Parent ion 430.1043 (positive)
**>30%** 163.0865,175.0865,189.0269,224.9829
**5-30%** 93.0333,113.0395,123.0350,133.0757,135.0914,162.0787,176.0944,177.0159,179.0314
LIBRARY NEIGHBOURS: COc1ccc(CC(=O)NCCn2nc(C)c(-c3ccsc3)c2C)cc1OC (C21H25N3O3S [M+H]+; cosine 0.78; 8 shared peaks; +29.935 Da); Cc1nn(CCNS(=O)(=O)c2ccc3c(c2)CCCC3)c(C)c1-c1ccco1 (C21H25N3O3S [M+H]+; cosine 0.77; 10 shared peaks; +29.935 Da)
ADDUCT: [M+H]+
CANDIDATE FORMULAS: C18H18F3N3O4S (0.0 ppm), C10H22F3N5O6S2 (+1.5 ppm), C16H18ClF2N7OS (+4.7 ppm); 129 CHNOPSFCl formulas within 5 ppm
FORMULA: C18H18F3N3O4S
SMILES: Cc1nn(CCNS(=O)(=O)c2ccc(OC(F)(F)F)cc2)c(C)c1-c1ccco1
INSTRUMENT: Orbitrap ID-X
COLLISION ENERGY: NCE 60%
